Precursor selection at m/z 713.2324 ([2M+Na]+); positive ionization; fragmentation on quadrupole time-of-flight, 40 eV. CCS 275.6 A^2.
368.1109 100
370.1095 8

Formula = C16H21F2NO3S
